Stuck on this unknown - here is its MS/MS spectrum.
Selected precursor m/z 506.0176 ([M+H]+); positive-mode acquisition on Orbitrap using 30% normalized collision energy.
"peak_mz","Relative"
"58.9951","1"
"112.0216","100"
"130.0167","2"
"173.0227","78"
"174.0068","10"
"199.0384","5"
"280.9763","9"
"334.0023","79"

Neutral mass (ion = [M+H]+): 506.0176 - 1.0073 = 505.0103 Da.
Mass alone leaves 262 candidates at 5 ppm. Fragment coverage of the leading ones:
C24H11NO10S -0.1 ppm, 100%
C20H7F4N5O5S -0.2 ppm, 100%
C17H12Cl2F3N7O2S +0.2 ppm, 100%
Candidates C17H12Cl2F3N7O2S and C24H11NO10S share identical fragment coverage; final call C17H12Cl2F3N7O2S (+0.2 ppm, RDBE 13).
Going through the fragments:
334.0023 C12H8ClF3N3OS+, loss of C5H5ClN4O
199.0384 C7H8ClN4O+, loss of C10H5ClF3N3OS
173.0227 C5H6ClN4O+, loss of C12H7ClF3N3OS
112.0216 C5H6NS+, loss of C12H7Cl2F3N6O2
Pieces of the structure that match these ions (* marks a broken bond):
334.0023 *C(C)c1ncc(C(=O)Nc2cc(C(F)(F)F)c(Cl)cn2)s1
199.0384 *C(C)NC(=O)c1ncnc(N)c1Cl
173.0227 *NC(=O)c1ncnc(N)c1Cl
112.0216 *c1cnc(C(*)C)s1
Q: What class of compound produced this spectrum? Diazines / Pyrimidines and pyrimidine derivatives
It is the C17H12Cl2F3N7O2S compound drawn as CC(NC(=O)c1ncnc(N)c1Cl)c1ncc(C(=O)Nc2cc(C(F)(F)F)c(Cl)cn2)s1.
